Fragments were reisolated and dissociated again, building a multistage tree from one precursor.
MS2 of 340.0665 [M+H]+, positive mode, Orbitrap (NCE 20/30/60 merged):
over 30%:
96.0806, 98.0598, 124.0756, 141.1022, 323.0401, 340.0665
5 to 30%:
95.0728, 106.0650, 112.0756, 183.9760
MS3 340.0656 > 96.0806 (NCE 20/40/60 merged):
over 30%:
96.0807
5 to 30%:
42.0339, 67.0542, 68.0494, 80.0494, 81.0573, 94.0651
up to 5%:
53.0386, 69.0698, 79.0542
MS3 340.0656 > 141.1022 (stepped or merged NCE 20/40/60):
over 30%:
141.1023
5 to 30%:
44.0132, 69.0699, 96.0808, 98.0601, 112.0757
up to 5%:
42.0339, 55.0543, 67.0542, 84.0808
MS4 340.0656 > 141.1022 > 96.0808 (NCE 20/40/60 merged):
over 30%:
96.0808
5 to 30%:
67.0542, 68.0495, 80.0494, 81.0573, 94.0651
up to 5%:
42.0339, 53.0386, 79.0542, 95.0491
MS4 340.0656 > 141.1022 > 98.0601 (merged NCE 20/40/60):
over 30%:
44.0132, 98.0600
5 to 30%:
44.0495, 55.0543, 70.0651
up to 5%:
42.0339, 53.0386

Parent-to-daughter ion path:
C14H19BrN3O2+ -(C8H9BrN2O2)-> C6H10N+
C14H19BrN3O2+ -(C7H6BrNO)-> C7H13N2O+ -(CH3NO)-> C6H10N+
C14H19BrN3O2+ -(C7H6BrNO)-> C7H13N2O+ -(C2H5N)-> C5H8NO+
1. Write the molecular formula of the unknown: C14H18BrN3O2
2. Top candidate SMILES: NC(=O)C1CCN(CC(=O)Nc2ccc(Br)cc2)CC1
